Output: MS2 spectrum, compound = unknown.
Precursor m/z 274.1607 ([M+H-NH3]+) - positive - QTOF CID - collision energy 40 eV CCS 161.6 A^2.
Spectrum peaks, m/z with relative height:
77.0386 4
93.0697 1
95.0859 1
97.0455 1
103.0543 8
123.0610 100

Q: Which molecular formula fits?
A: C17H23FN2O
Q: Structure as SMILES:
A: Cc1cc(F)ccc1CN(C)C(=O)C1CC2CC(N)C2C1
